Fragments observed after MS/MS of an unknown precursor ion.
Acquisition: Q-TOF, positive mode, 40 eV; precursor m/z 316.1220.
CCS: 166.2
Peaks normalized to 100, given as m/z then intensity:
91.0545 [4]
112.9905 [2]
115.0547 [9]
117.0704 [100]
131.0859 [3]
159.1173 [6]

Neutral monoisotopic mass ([M+H]+): 316.1220 - 1.0073 = 315.1147 Da
Elemental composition C17H18ClN3O (+2.8 ppm, RDBE 10), picked from 41 formulas within 10 ppm.
Here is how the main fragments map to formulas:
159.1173 C12H15+, loss of C5H4ClN3O
117.0704 C9H9+, loss of C8H10ClN3O
115.0547 C9H7+, loss of C8H12ClN3O
91.0545 C7H7+, loss of C10H12ClN3O; benzyl/tropylium
Observed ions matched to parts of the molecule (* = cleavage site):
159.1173 *C(C)C1CCCc2ccccc21
117.0704 *CCCc1ccccc1*
115.0547 *CCCc1ccccc1*
91.0545 *Cc1ccccc1*
The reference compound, CC(NC(=O)c1ncncc1Cl)C1CCCc2ccccc21, has the formula C17H18ClN3O.
